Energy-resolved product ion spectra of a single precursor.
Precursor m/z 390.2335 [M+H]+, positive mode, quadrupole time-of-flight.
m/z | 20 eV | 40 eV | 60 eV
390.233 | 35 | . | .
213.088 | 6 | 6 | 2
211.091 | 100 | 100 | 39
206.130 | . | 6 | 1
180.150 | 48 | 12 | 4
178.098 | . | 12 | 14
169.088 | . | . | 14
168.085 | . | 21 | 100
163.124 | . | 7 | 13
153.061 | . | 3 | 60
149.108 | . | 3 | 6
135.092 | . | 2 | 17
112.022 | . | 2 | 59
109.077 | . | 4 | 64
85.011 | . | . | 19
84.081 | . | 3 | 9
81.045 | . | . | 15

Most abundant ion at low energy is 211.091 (C10H15N2OS+); at high energy it is 168.085 (C9H14NS+).
- Main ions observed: 211.091 C10H15N2OS+, 180.150 C10H18N3+, 178.098 C9H12N3O+, 168.085 C9H14NS+, 163.124 C10H15N2+, 153.061 C8H11NS+, 135.092 C8H11N2+, 112.022 C5H6NS+
- Which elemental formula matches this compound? C20H31N5OS
- In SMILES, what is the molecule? CCn1cc(C2CCN(C(=O)NCCc3csc(C(C)(C)C)n3)CC2)cn1
- Structure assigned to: N-[2-(2-tert-butyl-1,3-thiazol-4-yl)ethyl]-4-(1-ethyl-1H-pyrazol-4-yl)piperidine-1-carboxamide
